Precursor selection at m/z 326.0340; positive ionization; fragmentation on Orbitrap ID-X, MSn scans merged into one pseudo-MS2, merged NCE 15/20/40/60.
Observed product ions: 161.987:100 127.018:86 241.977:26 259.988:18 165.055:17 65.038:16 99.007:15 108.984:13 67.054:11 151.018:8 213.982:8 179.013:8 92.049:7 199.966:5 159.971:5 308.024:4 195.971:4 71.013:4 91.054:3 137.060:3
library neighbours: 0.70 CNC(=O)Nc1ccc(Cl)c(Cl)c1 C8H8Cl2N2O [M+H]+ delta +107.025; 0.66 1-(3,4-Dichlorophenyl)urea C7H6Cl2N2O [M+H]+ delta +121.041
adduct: [M+H]+
candidate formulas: C13H9ClFN3O4 (+0.5 ppm), C15H13Cl2NO3 (-1.6 ppm), C11H8FN5O4S (-4.2 ppm); 41 CHNOPSFCl formulas within 5 ppm
formula: C15H13Cl2NO3
fragments: 259.988 C10H8Cl2NO3+; 241.977 C10H6Cl2NO2+; 165.055 C9H9O3+; 161.987 C6H6Cl2N+; 127.018 C9H3O+
groups: carboxylic acid; amide; benzene ring; aryl chloride
smiles: O=C(O)C1C2C=CC(C2)C1C(=O)Nc1ccc(Cl)c(Cl)c1
